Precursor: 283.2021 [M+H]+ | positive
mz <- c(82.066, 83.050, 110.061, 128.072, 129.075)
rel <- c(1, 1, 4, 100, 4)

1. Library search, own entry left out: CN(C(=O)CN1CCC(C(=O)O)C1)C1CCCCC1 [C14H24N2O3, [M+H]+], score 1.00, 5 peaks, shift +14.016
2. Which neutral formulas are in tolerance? C15H26N2O3 (+1.7 ppm), C10H27ClN6O (+4.7 ppm), C13H23FN6 (-7.1 ppm), C15H29ClF2 (+7.9 ppm); 10 CHNOPSFCl formulas within 10 ppm
3. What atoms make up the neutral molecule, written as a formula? C15H26N2O3
4. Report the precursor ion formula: C15H27N2O3+
5. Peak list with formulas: 128.072 C6H10NO2+, 110.061 C6H8NO+
6. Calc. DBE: 4
7. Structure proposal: CCN(C(=O)CN1CCC(C(=O)O)C1)C1CCCCC1
8. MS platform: Bruker timsTOF Pro 2
9. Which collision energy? 40 eV
10. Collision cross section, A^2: 173.0
